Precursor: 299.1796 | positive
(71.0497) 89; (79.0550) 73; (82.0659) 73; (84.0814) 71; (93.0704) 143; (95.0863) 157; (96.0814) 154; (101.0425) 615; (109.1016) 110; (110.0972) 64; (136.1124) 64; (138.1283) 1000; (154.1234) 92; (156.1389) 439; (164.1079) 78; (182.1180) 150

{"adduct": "[M+H]+", "formula": "C15H26N2O2S", "fragments": "182.1180 C10H16NO2+; 156.1389 C9H18NO+; 138.1283 C9H16N+; 109.1016 C8H13+; 101.0425 C5H9S+; 96.0814 C6H10N+; 95.0863 C7H11+; 93.0704 C7H9+", "smiles": "C1CCC(CNC(=O)N2CCC(C3CCCO3)CC2)S1", "instrument": "Bruker timsTOF Pro 2", "collision_energy": "40 eV", "ccs": "173.1"}
